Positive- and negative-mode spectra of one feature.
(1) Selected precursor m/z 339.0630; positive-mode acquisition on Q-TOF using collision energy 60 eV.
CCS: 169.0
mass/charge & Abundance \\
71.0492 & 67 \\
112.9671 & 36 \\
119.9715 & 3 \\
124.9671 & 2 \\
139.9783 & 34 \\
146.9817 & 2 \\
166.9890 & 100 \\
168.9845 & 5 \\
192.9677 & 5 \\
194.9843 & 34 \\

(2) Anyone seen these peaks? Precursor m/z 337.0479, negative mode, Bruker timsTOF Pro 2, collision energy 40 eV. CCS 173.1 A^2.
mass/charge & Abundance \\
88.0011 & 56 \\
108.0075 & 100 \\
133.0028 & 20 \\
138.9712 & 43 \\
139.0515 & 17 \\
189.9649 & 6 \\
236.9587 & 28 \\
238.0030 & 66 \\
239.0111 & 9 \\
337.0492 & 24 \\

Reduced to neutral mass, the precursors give 338.0557 from 339.0630 as [M+H]+; 338.0552 from 337.0479 as [M-H]-.
{"formula": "C12H13F3N2O4S", "fragments": "from the [M-H]- precursor, 239.0111 C7H6F3N2O2S-; 238.0030 C7H5F3N2O2S-; 189.9649 C5F2N2O2S-", "name": "ethyl 2-(oxolane-2-amido)-5-(trifluoromethyl)-1,3-thiazole-4-carboxylate", "smiles": "CCOC(=O)c1nc(NC(=O)C2CCCO2)sc1C(F)(F)F"}
